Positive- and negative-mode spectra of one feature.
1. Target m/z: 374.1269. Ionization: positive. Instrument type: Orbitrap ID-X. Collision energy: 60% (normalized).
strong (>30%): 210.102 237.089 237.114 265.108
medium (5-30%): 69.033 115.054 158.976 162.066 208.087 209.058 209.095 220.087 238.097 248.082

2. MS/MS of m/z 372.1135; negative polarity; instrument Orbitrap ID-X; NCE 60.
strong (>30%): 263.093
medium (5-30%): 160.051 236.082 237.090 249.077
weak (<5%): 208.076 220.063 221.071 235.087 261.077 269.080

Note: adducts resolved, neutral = 373.1196 from 374.1269 as [M+H]+; 373.1208 from 372.1135 as [M-H]-.
FORMULA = C17H19N5O3S
FRAGMENTS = from the [M-H]- precursor, 263.093 C15H11N4O-, 249.077 C14H9N4O-
SMILES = CN(C)S(=O)(=O)N1CCc2c(nc3cc(-c4ccccc4)[nH]n3c2=O)C1
NAME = N~6~,N~6~-DIMETHYL-9-OXO-2-PHENYL-5,7,8,9-TETRAHYDROPYRAZOLO[1,5-A]PYRIDO[3,4-D]PYRIMIDINE-6(1H)-SULFONAMIDE
